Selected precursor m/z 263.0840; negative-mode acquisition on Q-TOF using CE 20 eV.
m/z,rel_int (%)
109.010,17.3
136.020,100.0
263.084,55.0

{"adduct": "[M-H]-", "candidate_formulas": "C13H13FN2O3 (+1.0 ppm), C10H18Cl2N4 (+1.6 ppm), C10H17ClF4O (+3.3 ppm), C10H14F2N2O4 (-3.4 ppm); 26 CHNOPSFCl formulas within 10 ppm", "formula": "C13H13FN2O3", "smiles": "O=c1c2c(F)ccc(O)c2cnn1C1CCCOC1"}
